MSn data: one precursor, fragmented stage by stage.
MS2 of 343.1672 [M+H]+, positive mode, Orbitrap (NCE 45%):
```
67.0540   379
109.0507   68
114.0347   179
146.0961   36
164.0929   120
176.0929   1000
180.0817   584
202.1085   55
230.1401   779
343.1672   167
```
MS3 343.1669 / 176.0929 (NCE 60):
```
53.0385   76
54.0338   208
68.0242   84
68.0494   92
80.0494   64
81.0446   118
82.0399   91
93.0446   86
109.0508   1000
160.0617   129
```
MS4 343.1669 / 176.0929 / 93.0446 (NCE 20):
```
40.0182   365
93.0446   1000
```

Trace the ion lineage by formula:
C17H20FN6O+, minus C9H10FNO gives C8H10N5+
1. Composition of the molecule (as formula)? C17H19FN6O
2. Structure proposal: c1nc2nc(C)c(C)c(N3CCC(COc4ccc(F)cn4)C3)n2n1
3. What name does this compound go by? 2-[(1-{5,6-dimethyl-[1,2,4]triazolo[1,5-a]pyrimidin-7-yl}pyrrolidin-3-yl)methoxy]-5-fluoropyridine
